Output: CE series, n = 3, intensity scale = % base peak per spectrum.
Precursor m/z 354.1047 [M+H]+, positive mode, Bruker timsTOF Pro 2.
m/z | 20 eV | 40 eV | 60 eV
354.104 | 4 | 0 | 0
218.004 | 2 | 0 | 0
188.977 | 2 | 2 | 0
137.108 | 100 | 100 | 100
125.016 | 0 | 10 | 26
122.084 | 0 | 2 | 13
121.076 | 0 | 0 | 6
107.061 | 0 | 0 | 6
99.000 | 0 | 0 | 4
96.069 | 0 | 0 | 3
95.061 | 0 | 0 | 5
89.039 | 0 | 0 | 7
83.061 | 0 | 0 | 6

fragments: 137.108 C8H13N2+; 125.016 C7H6Cl+; 122.084 C7H10N2+
formula: C16H20ClN3O2S
smiles: Cc1cccc(Cl)c1S(=O)(=O)N1CC(C)(C)C1c1nccn1C
